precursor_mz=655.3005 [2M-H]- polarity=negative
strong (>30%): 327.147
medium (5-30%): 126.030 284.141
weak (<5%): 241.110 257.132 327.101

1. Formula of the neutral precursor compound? C17H20N4O3
2. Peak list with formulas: 327.147 C17H19N4O3-, 284.141 C16H18N3O2-, 126.030 C4H4N3O2-
3. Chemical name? 5-amino-N-(3-cyclohexylphenyl)-2,6-dioxo-1,2,3,6-tetrahydropyrimidine-4-carboxamide
4. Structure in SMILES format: Nc1c(C(=O)Nc2cccc(C3CCCCC3)c2)[nH]c(=O)[nH]c1=O
5. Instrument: Bruker timsTOF Pro 2
6. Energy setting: stepped 20/40/60 eV
7. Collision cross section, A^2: 263.3
